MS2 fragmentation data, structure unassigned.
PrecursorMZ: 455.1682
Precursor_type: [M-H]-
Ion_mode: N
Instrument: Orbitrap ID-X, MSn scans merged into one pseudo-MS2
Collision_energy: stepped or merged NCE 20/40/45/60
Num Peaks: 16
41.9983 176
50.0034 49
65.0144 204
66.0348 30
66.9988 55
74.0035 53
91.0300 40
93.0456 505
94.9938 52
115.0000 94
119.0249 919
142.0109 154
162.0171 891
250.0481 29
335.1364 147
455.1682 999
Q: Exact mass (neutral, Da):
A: 456.1773
Q: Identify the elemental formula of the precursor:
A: C24H22F3N4O2-
Q: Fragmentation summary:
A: 162.0171 C6H3F3NO-, 142.0109 C6H2F2NO-, 119.0249 C6H3N2O-, 93.0456 C5H5N2-, 74.0035 C5N-, 65.0144 C3HN2-, 50.0034 C3N-, 41.9983 CNO-
Q: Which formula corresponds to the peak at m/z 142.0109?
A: C6H2F2NO-
Q: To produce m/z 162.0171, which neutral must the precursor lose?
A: C18H19N3O
Q: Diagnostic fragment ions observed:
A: 41.9983 = cyanate
Q: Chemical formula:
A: C24H23F3N4O2
Q: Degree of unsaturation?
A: 14
Q: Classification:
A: Organoheterocyclic compounds > Piperidines > Benzylpiperidines
Q: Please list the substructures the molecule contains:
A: urea, benzene ring, pyridine, piperidine, trifluoromethyl
Q: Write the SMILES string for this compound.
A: O=C(Nc1cccnc1)N1CCC(Cc2cccc(Oc3ccc(C(F)(F)F)cn3)c2)CC1
